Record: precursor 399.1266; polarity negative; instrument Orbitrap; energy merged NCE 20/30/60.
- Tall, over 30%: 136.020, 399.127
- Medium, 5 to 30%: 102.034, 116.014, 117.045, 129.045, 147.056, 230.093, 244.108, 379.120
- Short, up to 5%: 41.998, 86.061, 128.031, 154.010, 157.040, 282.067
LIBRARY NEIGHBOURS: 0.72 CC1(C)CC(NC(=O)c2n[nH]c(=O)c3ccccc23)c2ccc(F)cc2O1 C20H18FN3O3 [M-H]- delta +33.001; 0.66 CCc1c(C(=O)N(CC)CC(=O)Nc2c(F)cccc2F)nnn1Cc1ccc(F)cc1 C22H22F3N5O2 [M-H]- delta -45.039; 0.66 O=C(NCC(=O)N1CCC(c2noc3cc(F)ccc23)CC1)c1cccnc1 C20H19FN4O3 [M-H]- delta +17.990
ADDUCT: [M-H]-
FORMULA: C20H18F2N4O3
NEUTRAL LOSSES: FH (hydrogen fluoride) to 379.120
RDBE: 13
GROUPS: amide; benzene ring; morpholine; pyrazole; aryl fluoride
SMILES: O=C(Cn1nc(C(=O)N2CCOCC2)c2ccccc21)Nc1ccc(F)cc1F
NAME: N-(2,4-DIFLUOROPHENYL)-2-[3-(MORPHOLINE-4-CARBONYL)-1H-INDAZOL-1-YL]ACETAMIDE
